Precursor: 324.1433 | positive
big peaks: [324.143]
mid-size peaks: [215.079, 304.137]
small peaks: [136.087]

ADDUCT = [M+H]+
FORMULA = C15H16F3N5
FRAGMENTS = 304.137 C15H16F2N5+; 215.079 C10H10F3N2+; 136.087 C7H10N3+
SMILES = Cc1cncnc1N1CCN(c2ccc(C(F)(F)F)cn2)CC1
INSTRUMENT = Orbitrap ID-X
COLLISION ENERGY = NCE 20%
